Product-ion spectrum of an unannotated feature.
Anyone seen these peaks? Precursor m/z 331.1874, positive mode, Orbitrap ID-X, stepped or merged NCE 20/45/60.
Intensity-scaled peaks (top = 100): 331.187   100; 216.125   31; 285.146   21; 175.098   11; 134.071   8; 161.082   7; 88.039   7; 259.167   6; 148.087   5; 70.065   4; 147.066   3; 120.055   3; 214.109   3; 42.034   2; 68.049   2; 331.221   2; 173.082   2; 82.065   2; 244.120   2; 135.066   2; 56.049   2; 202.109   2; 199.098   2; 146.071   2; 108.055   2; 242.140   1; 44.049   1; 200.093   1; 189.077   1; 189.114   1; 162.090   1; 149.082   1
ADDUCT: [M+H]+
FORMULA: C16H22N6O2
SMILES: CCOC(=O)N1CCN(c2nccnc2-n2nc(C)cc2C)CC1
